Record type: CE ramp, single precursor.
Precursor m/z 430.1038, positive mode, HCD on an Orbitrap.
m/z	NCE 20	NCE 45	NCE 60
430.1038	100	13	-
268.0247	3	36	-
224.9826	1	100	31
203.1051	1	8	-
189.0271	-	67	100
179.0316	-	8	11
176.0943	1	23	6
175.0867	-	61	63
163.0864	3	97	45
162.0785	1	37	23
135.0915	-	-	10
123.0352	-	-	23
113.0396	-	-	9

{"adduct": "[M+H]+", "fragments": "268.0247 C9H9F3NO3S+, 224.9826 C7H4F3O3S+, 176.0943 C10H12N2O+, 175.0867 C10H11N2O+, 163.0864 C9H11N2O+, 162.0785 C9H10N2O+", "formula": "C18H18F3N3O4S", "smiles": "Cc1nn(CCNS(=O)(=O)c2ccc(OC(F)(F)F)cc2)c(C)c1-c1ccco1"}
